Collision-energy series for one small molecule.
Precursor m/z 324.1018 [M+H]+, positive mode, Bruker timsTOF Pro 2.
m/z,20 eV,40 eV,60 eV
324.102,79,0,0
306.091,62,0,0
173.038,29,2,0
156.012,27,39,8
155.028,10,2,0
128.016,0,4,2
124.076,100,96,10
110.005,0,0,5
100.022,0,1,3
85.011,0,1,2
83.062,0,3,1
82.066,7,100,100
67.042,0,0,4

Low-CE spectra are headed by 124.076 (C7H10NO+); high-CE spectra are headed by 82.066 (C5H8N+).
1. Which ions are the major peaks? 306.091 C14H16N3O3S+; 156.012 C6H6NO2S+; 155.028 C6H7N2OS+; 124.076 C7H10NO+; 82.066 C5H8N+
2. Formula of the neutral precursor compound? C14H17N3O4S
3. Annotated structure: Cc1nc(CNC(=O)C(C)c2c(C)noc2C)sc1C(=O)O
